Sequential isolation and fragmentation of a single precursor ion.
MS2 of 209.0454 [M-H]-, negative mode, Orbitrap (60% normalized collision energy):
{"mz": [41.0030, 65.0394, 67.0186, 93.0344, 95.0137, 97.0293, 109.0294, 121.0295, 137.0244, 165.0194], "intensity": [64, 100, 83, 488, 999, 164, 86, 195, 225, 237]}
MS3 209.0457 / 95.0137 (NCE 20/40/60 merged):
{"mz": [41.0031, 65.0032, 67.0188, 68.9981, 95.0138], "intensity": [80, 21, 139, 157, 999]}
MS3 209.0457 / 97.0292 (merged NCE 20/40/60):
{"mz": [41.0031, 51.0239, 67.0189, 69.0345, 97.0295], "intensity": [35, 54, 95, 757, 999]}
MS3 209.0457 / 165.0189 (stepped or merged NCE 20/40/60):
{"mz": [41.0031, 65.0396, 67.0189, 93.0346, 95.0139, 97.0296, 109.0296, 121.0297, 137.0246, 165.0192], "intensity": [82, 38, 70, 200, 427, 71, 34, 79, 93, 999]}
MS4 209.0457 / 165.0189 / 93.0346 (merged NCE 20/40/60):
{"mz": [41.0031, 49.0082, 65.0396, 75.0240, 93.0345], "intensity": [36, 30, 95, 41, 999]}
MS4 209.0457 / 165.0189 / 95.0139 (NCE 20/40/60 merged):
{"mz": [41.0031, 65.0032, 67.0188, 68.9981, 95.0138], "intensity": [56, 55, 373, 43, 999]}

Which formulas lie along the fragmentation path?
C10H9O5-, minus C2H4O gives C8H5O4-, minus C2O3 gives C6H5O-
Formula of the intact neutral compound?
C10H10O5
Q: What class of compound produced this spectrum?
Benzoic acids and derivatives
Canonical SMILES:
CC1OC(=O)c2c(O)cc(O)cc2C1O
